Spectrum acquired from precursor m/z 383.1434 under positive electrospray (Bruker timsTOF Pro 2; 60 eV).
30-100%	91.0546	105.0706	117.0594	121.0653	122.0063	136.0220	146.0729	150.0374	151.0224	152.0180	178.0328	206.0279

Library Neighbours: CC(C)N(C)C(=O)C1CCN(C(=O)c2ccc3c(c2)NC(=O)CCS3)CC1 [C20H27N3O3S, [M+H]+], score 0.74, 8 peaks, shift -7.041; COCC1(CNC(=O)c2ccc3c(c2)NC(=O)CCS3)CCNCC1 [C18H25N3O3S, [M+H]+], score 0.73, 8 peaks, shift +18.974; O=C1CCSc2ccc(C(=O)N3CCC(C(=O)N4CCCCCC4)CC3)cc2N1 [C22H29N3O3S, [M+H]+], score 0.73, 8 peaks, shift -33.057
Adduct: [M+H]+
Neutral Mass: 382.1351
Formula: C21H22N2O3S
Fragments: 206.0279 C10H8NO2S+, 151.0224 C8H7OS+, 136.0220 C7H6NS+, 122.0063 C6H4NS+, 105.0706 C8H9+
Groups: amide; lactam; methoxy; thioether; benzene ring
Name: N-{[1-(2-methoxyphenyl)cyclopropyl]methyl}-4-oxo-2,3,4,5-tetrahydro-1,5-benzothiazepine-7-carboxamide
Smiles: COc1ccccc1C1(CNC(=O)c2ccc3c(c2)NC(=O)CCS3)CC1
